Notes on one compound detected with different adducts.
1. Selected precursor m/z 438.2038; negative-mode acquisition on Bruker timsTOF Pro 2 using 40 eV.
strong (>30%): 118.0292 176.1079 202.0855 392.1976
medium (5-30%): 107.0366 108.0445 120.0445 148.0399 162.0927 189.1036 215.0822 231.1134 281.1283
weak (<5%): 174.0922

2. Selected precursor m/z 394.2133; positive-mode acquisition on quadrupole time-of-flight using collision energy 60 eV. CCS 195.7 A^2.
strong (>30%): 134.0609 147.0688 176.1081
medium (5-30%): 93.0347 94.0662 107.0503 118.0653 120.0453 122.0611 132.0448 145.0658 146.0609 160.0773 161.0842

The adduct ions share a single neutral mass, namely 393.2056 from 438.2038 as [M+HCOO]-, 393.2060 from 394.2133 as [M+H]+.
Molecular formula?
C23H27N3O3
Which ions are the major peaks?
from the [M+H]+ precursor, 176.1081 C11H14NO+; 160.0773 C10H10NO+; 147.0688 C9H9NO+; 134.0609 C8H8NO+; 120.0453 C7H6NO+
Suggested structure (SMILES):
CCC1CN(CC(=O)NCc2cccc(C(=O)NC3CC3)c2)c2ccccc2O1
